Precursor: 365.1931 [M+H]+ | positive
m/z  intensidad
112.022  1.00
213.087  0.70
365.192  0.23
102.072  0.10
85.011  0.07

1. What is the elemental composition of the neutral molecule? C17H25FN6S
2. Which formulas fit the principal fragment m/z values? 213.087 C10H14FN2S+; 112.022 C5H6NS+; 102.072 C5H9FN+
3. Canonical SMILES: Cc1ncsc1CN1CC(F)CC1CN(C)Cc1nc(C2CC2)n[nH]1
4. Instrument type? Bruker timsTOF Pro 2
5. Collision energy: 20/40/60 eV combined
